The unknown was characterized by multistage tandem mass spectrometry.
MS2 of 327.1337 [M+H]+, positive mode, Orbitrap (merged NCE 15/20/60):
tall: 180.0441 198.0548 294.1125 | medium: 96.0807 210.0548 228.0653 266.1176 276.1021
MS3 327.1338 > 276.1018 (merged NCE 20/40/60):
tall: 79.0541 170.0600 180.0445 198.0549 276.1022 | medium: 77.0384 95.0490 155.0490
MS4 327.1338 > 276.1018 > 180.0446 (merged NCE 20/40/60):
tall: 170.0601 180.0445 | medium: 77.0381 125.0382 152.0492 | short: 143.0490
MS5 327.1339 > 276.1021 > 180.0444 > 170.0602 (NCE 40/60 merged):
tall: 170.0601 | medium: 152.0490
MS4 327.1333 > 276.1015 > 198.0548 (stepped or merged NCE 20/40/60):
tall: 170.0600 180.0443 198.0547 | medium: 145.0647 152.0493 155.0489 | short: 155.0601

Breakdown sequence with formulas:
C18H19N2O4+ -(H5NO2)-> C18H14NO2+ -(C6H8O)-> C12H6NO+
C18H19N2O4+ -(H5NO2)-> C18H14NO2+ -(C6H6)-> C12H8NO2+
Formula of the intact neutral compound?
C18H18N2O4
Structure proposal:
O=C(CCCCCN1C(=O)c2cccc3cccc(c23)C1=O)NO
Proper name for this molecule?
scriptaid
